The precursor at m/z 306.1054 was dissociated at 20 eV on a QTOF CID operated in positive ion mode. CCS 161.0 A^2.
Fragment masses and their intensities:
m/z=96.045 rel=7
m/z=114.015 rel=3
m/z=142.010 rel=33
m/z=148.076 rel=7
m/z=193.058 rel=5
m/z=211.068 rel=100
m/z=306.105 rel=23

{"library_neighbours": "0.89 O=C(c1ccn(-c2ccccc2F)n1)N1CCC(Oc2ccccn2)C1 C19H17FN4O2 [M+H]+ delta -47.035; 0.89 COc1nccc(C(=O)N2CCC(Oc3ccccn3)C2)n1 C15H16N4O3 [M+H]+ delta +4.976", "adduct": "[M+H]+", "candidate_formulas": "C15H13F2N3O2 (+1.8 ppm), C7H20FN5O3S2 (-3.4 ppm), C10H14ClF2N7 (+4.6 ppm), C12H20ClN3O2S (+5.4 ppm), C7H18ClF2N7S (-6.5 ppm); 45 CHNOPSFCl formulas within 10 ppm", "formula": "C15H13F2N3O2", "smiles": "O=C(c1ncc(F)cc1F)N1CCC(Oc2ccccn2)C1", "name": "3,5-difluoro-2-[3-(pyridin-2-yloxy)pyrrolidine-1-carbonyl]pyridine"}
